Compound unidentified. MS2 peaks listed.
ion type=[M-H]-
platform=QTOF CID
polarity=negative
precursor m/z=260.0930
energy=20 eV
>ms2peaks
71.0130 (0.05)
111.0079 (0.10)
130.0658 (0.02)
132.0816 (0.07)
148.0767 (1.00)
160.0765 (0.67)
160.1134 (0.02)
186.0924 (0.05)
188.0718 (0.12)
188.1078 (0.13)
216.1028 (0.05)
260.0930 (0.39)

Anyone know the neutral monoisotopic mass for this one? 261.1001. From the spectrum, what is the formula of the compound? C14H15NO4. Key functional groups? carboxylic acid, amide, phenol, benzene ring. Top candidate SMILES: O=C(O)C1CC1C(=O)N1CCCc2cccc(O)c21. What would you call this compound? rac-(1R,2R)-2-(8-hydroxy-1,2,3,4-tetrahydroquinoline-1-carbonyl)cyclopropane-1-carboxylic acid.
